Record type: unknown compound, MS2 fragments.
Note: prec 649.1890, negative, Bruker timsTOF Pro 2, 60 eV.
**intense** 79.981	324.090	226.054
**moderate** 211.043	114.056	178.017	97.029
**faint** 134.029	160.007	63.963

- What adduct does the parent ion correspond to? [2M-H]-
- Molecular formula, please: C15H19NO5S
- Annotation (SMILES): S(=O)(=O)(CCc1ccc2c(c1)CCO2)NC1CC(C(=O)O)C1
